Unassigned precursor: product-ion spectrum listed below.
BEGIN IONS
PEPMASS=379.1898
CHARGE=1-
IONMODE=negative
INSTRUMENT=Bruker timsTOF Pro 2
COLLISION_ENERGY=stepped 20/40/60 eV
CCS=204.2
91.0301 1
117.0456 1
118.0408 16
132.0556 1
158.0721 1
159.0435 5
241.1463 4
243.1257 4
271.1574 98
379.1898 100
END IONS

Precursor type [M-H]-; M(neutral) = 379.1898 + 1.0073 = 380.1971 Da.
Taking C20H24N6O2 from the 63 candidates at 10 ppm (+2.6 ppm error, RDBE 12).
Given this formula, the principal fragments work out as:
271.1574 C15H19N4O-, loss of C5H4N2O
243.1257 C13H15N4O-, loss of C7H8N2O
241.1463 C14H17N4-, loss of C6H6N2O2
118.0408 C6H4N3-, loss of C14H19N3O2
Assign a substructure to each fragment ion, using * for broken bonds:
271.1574 *N1CCC(C2OCCC2Nc2ccc(C#N)cn2)CC1
118.0408 *Nc1ccc(C#N)cn1
Verdict: Cc1nc(C(=O)N2CCC(C3OCCC3Nc3ccc(C#N)cn3)CC2)c[nH]1 (formula C20H24N6O2).
